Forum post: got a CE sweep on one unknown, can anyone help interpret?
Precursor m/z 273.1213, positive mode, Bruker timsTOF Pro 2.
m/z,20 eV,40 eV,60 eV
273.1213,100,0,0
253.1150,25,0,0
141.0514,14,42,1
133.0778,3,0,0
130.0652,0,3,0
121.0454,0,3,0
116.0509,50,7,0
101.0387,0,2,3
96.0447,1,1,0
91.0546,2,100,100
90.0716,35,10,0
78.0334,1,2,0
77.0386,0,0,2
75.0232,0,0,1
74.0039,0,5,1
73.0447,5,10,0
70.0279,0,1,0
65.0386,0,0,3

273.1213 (C13H16F3N2O+) rules the low-energy spectrum, and 91.0546 (C7H7+) rules the high-energy one.
Question: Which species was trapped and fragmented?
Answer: [M+H]+
Question: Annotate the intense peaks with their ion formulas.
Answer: 253.1150 C13H15F2N2O+; 141.0514 C8H7F2+; 116.0509 C5H7FNO+; 91.0546 C7H7+; 90.0716 C4H9FN+
Question: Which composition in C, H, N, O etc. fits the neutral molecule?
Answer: C13H15F3N2O
Question: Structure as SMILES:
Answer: C(F)C1CN(C(=O)NC(c2ccccc2)C(F)F)C1
